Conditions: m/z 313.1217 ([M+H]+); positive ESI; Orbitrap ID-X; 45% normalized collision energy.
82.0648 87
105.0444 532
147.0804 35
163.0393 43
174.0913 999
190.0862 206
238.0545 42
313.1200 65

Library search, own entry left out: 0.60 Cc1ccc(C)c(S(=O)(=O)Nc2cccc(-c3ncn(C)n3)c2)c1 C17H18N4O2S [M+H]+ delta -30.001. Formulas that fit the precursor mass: C14H20N2O4S (+0.1 ppm), C9H18ClF5N4 (+1.3 ppm), C11H21FN2O5S (-3.5 ppm), C9H15F3N6O3 (-4.3 ppm); 24 CHNOPSFCl formulas within 5 ppm. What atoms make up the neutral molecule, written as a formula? C14H20N2O4S. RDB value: 6. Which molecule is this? N-(2-methoxyethyl)-4-(2-oxo-1-piperidinyl)benzenesulfonamide. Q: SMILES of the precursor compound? COCCNS(=O)(=O)c1ccc(N2CCCCC2=O)cc1.
